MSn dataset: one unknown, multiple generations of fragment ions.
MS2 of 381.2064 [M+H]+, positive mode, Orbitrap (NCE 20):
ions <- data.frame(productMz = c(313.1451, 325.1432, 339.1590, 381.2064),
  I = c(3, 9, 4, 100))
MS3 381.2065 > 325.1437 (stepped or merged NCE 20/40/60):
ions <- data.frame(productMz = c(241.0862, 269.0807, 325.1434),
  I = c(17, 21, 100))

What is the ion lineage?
C24H29O4+ -(C4H8)-> C20H21O4+
MolecularFormula: C24H28O4
Which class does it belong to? Phenylpropanoids and polyketides > Coumarins and derivatives > Pyranocoumarins
Please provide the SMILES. C=CC(C)(C)c1cc2c(O)c3c(c(C(C)(C)C=C)c2oc1=O)OC(C)(C)C=C3
Give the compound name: Clausarin
Top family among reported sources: Rutaceae
